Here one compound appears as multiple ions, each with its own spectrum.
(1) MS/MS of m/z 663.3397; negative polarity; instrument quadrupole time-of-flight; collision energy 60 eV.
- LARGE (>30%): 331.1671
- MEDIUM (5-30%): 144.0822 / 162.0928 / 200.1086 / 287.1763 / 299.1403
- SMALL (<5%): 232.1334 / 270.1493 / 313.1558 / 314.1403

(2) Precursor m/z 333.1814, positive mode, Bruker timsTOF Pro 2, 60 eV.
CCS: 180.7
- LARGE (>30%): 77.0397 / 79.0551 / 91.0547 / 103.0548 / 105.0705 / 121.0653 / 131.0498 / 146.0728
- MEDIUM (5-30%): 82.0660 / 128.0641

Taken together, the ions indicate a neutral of 332.1735 from 663.3397 as [2M-H]-, 332.1741 from 333.1814 as [M+H]+.
{"formula": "C18H24N2O4", "fragments": "from the [2M-H]- precursor, 331.1671 C18H23N2O4-, 287.1763 C17H23N2O2-, 200.1086 C13H14NO-, 162.0928 C10H12NO-, 144.0822 C10H10N-", "smiles": "COc1ccccc1C1(CNC(=O)C2CCC(C(=O)O)NC2)CC1"}
